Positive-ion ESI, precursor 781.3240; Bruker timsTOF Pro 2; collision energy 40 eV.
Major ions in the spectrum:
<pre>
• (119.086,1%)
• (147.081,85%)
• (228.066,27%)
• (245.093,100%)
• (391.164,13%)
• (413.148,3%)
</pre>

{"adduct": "[2M+H]+", "neutral_mass": "390.1580", "fragments": "245.093 C13H13N2O3+, 228.066 C13H10NO3+, 147.081 C10H11O+", "formula": "C23H22N2O4", "rdbe": "14", "groups": "amide, benzene ring, furan", "smiles": "Cc1ccc(C(=O)NC2CCOc3c(C)cccc32)cc1NC(=O)c1ccco1"}
